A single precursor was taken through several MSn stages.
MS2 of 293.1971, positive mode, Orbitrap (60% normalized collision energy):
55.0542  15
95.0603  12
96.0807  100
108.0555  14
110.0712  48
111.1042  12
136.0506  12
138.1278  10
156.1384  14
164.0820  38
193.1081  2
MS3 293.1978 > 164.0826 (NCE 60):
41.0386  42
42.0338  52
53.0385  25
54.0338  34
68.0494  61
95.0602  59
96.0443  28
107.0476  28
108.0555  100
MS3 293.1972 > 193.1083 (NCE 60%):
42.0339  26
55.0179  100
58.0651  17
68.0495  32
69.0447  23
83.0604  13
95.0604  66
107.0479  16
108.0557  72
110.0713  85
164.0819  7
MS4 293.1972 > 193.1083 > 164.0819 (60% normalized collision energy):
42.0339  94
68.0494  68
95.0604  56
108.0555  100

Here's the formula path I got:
C15H25N4O2+ -(C7H15NO)-> C8H10N3O+
C15H25N4O2+ -(C6H12O)-> C9H13N4O+ -(CH3N)-> C8H10N3O+
ADDUCT	[M+H]+
FORMULA	C15H24N4O2
SMILES	C1(N2CCC(O)C(C)(C)C2)CCN(c2cnn(C)c2)C1=O
